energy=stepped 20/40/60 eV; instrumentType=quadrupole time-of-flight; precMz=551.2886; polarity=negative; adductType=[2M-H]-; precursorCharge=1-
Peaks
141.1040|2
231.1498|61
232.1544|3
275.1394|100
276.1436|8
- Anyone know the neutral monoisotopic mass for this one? 276.1474
- Neutral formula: C15H20N2O3
- Substance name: 2-methyl-5-(1-methylpiperidine-2-amido)benzoic acid
- Can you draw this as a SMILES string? Cc1ccc(NC(=O)C2CCCCN2C)cc1C(=O)O
